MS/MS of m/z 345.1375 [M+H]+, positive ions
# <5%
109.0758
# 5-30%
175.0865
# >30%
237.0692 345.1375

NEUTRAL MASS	344.1307
CANDIDATE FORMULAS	C13H25FO7S (-0.8 ppm), C12H21ClN8S (+1.1 ppm), C17H20N4O2S (-1.4 ppm), C11H23Cl2FN6O (+2.3 ppm), C9H19ClF2N8O2 (+4.3 ppm); 33 CHNOPSFCl formulas within 5 ppm
FORMULA	C17H20N4O2S
PRECURSOR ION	C17H21N4O2S+
SMILES	Cc1cccnc1NC(=O)CC1CSc2nc(C(C)C)cc(=O)n21
INSTRUMENT	Orbitrap ID-X
COLLISION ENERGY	20% (normalized)
